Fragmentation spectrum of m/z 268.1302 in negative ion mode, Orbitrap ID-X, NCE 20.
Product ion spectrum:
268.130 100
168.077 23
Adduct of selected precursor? [M-H]-. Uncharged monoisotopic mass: 269.1376. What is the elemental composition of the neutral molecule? C12H19N3O4. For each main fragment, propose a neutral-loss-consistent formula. 168.077 C7H10N3O2-. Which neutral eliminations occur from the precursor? C5H8O2 (a Boc group, as isobutene + CO2) to 168.077. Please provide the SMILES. CC(C)(C)OC(=O)N1CCC2(CC1)NC(=O)NC2=O.
